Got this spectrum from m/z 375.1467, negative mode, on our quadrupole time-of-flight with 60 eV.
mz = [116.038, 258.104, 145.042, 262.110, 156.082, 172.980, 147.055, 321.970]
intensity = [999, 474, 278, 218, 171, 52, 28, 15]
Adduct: [M-H]-
Neutral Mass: 376.1535
Formula: C21H20N4O3
Fragments: 258.104 C17H12N3-, 156.082 C11H10N-, 145.042 C8H5N2O-, 116.038 C7H4N2-
Name: 5-{[1-(1H-indazole-5-carbonyl)-2,3-dihydro-1H-indol-3-yl]methyl}morpholin-3-one
Smiles: O=C1COCC(CC2CN(C(=O)c3ccc4[nH]ncc4c3)c3ccccc32)N1
